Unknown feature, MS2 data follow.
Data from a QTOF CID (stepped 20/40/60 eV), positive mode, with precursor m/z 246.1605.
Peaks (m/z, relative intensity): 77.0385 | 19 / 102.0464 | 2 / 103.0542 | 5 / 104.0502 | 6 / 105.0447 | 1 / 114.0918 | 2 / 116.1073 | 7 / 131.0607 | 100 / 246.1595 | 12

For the [M+H]+ case the neutral comes to 246.1605 - 1.0073 = 245.1532 Da.
6 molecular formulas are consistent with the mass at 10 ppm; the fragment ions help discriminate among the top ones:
C14H19N3O +1.7 ppm, 100%
C11H20FN3O2 -3.0 ppm, 8%
C7H16FN9 +8.0 ppm, 88%
The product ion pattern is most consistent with C14H19N3O (mass error +1.7 ppm, RDBE 7).
Subformula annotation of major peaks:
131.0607 C8H7N2+, loss of C6H13NO
116.1073 C6H14NO+, loss of C8H6N2
77.0385 C6H5+, loss of C8H15N3O; phenyl
Structural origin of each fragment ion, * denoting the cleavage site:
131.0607 *Cc1ccc2cn[nH]c2c1
116.1073 *N1CCOCCC1C
Formula C14H19N3O - structure n1cc2ccc(CN3CCOCCC3C)cc2[nH]1.
